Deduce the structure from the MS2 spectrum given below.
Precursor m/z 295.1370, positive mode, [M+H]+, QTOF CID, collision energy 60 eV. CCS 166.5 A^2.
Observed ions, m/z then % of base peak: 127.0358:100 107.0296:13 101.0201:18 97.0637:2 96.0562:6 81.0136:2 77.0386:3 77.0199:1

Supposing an [M+H]+ ion, M works out to 295.1370 - 1.0073 = 294.1297 Da.
Of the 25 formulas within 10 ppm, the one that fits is C14H16F2N4O (+1.7 ppm, RDBE 8).
Annotated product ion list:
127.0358 C7H5F2+, loss of C7H12N4O
107.0296 C7H4F+, loss of C7H13FN4O
96.0562 C4H6N3+, loss of C10H11F2NO
Interpreted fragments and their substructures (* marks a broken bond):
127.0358 *Cc1cc(F)ccc1F
96.0562 *Nc1c(C)cnn1*
In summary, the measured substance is CCNC(=O)Nc1c(C)cnn1Cc1cc(F)ccc1F, of composition C14H16F2N4O.
